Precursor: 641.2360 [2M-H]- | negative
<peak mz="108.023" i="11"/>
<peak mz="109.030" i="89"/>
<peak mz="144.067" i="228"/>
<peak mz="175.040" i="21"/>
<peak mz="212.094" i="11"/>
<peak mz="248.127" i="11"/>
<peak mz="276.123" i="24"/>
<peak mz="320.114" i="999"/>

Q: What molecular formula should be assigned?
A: C16H19NO6
Q: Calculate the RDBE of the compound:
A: 8
Q: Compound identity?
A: 4-(3-methyl-2,3-dihydro-1,4-benzodioxine-2-amido)oxane-4-carboxylic acid
Q: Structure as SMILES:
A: CC1Oc2ccccc2OC1C(=O)NC1(C(=O)O)CCOCC1
Q: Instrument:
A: Bruker timsTOF Pro 2
Q: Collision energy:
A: 20/40/60 eV combined
Q: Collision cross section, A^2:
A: 238.9
